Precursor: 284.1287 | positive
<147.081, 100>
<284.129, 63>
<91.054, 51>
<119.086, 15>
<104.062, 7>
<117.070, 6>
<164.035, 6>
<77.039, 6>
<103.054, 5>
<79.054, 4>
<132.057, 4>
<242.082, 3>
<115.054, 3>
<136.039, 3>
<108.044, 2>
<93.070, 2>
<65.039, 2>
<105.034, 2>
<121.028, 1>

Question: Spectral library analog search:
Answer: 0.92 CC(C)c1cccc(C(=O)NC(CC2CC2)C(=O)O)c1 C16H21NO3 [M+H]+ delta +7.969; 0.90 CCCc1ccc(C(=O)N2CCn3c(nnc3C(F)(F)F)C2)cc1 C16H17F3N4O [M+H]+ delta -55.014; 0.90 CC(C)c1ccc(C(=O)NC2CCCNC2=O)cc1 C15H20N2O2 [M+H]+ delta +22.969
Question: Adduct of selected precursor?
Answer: [M+H]+
Question: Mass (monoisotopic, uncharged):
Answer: 283.1208
Question: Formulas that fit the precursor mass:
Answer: C17H17NO3 (+2.0 ppm), C7H18FN7O2S (-4.4 ppm), C12H23F2NS2 (-9.1 ppm); 25 CHNOPSFCl formulas within 10 ppm
Question: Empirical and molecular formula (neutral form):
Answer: C17H17NO3
Question: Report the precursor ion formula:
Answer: C17H18NO3+
Question: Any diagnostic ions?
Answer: 91.054 = benzyl/tropylium, 77.039 = phenyl
Question: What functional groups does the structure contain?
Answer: carboxylic acid, amide, benzene ring
Question: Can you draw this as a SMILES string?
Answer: CC(C)c1ccc(C(=O)Nc2ccc(C(=O)O)cc2)cc1
Question: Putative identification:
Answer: 4-[4-(propan-2-yl)benzamido]benzoic acid
Question: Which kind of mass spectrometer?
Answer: Bruker timsTOF Pro 2
Question: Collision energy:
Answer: stepped 20/40/60 eV
Question: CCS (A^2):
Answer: 173.9
